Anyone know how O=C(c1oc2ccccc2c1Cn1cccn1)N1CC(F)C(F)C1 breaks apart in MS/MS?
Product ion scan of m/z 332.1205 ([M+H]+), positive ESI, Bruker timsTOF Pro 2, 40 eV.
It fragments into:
159.045/100 C10H7O2+,264.084/23 C14H12F2NO2+,131.050/7,236.089/5 C13H12F2NO+,103.056/3,197.072/3
